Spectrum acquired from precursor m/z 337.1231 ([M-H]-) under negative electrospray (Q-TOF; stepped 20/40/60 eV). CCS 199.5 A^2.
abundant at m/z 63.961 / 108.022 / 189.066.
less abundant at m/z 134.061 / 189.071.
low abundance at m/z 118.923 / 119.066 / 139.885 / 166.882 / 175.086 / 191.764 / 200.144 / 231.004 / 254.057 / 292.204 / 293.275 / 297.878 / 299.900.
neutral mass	338.1300
precursor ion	C16H21N2O4S-
fragments	189.066 C10H9N2O2-; 134.061 C8H8NO-; 63.961 O2S-
formula	C16H22N2O4S
rdbe	7
groups	amide, benzene ring
smiles	C(=O)(NCc1ccc(C(=O)NC)cc1)C(C)(C)S(=O)(=O)C1CC1
name	4-{[2-(cyclopropanesulfonyl)-2-methylpropanamido]methyl}-N-methylbenzamide
